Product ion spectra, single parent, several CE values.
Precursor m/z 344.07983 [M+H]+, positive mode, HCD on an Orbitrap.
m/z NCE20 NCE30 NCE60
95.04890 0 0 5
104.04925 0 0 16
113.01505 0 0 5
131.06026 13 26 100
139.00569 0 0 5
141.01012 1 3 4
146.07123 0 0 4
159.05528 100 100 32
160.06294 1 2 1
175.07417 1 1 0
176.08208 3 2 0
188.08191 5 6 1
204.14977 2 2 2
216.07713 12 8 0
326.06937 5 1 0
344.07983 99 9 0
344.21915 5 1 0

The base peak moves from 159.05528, C9H7N2O+, at the lowest energy to 131.06026, C8H7N2+, at the highest.
Based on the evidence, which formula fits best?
C17H14ClN3O3
Compound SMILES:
c1cc(OCC(=O)NCc2nccnc2-c2ccoc2)ccc1Cl
